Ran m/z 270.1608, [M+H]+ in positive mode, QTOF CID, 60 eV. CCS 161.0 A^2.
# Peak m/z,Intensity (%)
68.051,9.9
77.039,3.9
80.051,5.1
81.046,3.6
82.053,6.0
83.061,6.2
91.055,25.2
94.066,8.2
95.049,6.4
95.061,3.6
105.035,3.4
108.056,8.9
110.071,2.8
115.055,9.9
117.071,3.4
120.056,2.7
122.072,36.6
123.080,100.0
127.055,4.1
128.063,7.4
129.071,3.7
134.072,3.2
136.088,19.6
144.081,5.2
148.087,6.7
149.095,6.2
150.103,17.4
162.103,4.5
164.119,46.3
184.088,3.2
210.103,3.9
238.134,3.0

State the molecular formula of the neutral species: C16H19N3O
Assigned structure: c1ccc(C2OCCC2c2nnc3n2CCCC3)cc1
Identified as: 3-[(2S,3R)-2-phenyloxolan-3-yl]-5H,6H,7H,8H-[1,2,4]triazolo[4,3-a]pyridine
